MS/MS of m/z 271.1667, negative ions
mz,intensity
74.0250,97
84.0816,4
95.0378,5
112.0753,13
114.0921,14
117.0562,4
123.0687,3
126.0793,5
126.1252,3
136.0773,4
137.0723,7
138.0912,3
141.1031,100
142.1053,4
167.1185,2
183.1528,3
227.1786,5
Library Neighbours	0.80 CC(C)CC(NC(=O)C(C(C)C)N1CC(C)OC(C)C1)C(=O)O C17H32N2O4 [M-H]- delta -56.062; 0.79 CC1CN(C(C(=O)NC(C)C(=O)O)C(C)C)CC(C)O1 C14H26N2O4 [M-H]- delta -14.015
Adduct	[M-H]-
Candidate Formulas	C13H24N2O4 (+1.4 ppm), C14H20N6 (-3.6 ppm), C16H23F3 (-4.4 ppm), C11H21FN6O (-7.8 ppm), C13H24F4O (-8.6 ppm); 6 CHNOPSFCl formulas within 10 ppm
Formula	C13H24N2O4
Fragments	141.1031 C7H13N2O-; 114.0921 C6H12NO-; 74.0250 C2H4NO2-
Rdbe	3
Groups	carboxylic acid, amide, tertiary amine, morpholine
Smiles	CC1CN(C(C(=O)NCC(=O)O)C(C)C)CC(C)O1
Name	2-[2-(2,6-dimethylmorpholin-4-yl)-3-methylbutanamido]acetic acid
Instrument	Bruker timsTOF Pro 2
Collision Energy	40 eV
Ccs	174.6
